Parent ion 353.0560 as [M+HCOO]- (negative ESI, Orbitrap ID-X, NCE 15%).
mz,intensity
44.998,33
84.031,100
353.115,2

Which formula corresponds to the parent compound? C12H10ClFN6O. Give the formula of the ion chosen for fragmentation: C13H11ClFN6O3-. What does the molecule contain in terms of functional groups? benzene ring; furan; aryl fluoride; aryl chloride. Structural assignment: Nc1nnnn1NCc1ccc(-c2ccc(F)c(Cl)c2)o1.
